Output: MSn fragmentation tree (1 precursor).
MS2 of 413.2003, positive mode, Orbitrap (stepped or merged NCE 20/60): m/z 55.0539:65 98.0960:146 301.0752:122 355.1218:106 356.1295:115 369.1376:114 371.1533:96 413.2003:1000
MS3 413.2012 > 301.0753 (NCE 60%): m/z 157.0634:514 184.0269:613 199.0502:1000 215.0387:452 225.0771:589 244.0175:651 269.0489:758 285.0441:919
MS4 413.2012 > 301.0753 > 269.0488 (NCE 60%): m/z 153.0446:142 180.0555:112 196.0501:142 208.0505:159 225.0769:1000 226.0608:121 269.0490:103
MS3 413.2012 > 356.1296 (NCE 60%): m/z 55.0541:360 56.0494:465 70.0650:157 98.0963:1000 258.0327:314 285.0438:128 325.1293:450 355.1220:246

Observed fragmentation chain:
C22H29N4O2S+ -(C8H16)-> C14H13N4O2S+ -(CH4O)-> C13H9N4OS+
C22H29N4O2S+ -(C4H9)-> C18H20N4O2S+
Precursor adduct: [M+H]+
What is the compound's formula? C22H28N4O2S
Resolved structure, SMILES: CCCOc1ccc(-c2nc(SC)nc(N3CCC(C)CC3)c2C#N)cc1OC
